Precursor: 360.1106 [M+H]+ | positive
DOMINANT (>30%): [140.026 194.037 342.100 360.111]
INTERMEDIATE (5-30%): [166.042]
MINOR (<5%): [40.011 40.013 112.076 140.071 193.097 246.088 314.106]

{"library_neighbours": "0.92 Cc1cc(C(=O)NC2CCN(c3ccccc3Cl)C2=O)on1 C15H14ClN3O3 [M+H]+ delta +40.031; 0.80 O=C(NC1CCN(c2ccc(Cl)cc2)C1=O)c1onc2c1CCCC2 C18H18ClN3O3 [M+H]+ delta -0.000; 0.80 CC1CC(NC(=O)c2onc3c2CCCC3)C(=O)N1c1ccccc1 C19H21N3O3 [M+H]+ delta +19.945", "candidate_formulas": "C18H18ClN3O3 (-1.0 ppm), C9H20ClFN7O3P (-1.3 ppm), C13H19Cl2N7O (+1.4 ppm), C11H18ClN9OS (-2.9 ppm); 44 CHNOPSFCl formulas within 5 ppm", "formula": "C18H18ClN3O3", "groups": "amide, lactam, benzene ring, aryl chloride", "smiles": "O=C(NC1CCN(c2ccccc2Cl)C1=O)c1onc2c1CCCC2", "name": "N-[1-(2-chlorophenyl)-2-oxopyrrolidin-3-yl]-4,5,6,7-tetrahydro-2,1-benzoxazole-3-carboxamide", "instrument": "Orbitrap ID-X", "collision_energy": "NCE 20"}
